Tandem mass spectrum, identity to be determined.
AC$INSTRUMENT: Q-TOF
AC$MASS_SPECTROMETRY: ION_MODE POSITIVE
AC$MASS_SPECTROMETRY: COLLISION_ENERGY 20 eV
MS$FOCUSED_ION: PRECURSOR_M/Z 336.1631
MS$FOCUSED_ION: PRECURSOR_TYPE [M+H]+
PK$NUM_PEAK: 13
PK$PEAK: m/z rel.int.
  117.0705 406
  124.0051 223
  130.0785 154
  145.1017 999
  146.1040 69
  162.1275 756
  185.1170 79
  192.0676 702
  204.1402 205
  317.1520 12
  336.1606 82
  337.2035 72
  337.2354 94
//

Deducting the [M+H]+ adduct from the precursor gives 336.1631 - 1.0073 = 335.1558 Da.
37 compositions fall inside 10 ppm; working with C18H25NO3S (+0.9 ppm; RDBE 7).
Consistent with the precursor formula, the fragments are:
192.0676 C7H14NO3S+, loss of C11H12
162.1275 C11H16N+, loss of C7H10O3S
145.1017 C11H13+, loss of C7H13NO3S
130.0785 C10H10+, loss of C8H16NO3S
124.0051 C2H6NO3S+, loss of C16H20
117.0705 C9H9+, loss of C9H17NO3S
Fragment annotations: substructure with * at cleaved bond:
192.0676 *NC(=O)CS(=O)(=O)C1CCCC1
162.1275 *NCC1(c2ccccc2C)CC1
145.1017 *CC1(c2ccccc2C)CC1
130.0785 *C1(c2ccccc2C)CC1
Spectrum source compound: Cc1ccccc1C1(CNC(=O)CS(=O)(=O)C2CCCC2)CC1, C18H25NO3S.
Isomers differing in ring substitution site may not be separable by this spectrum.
